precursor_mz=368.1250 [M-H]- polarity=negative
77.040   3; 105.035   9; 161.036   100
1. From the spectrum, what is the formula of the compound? C19H19N3O5
2. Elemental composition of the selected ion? C19H18N3O5-
3. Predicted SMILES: COc1ccc(OC)c(NC(=O)CCn2[nH]c(=O)c3ccccc3c2=O)c1
4. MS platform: Bruker timsTOF Pro 2
5. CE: 60 eV
6. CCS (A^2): 187.0
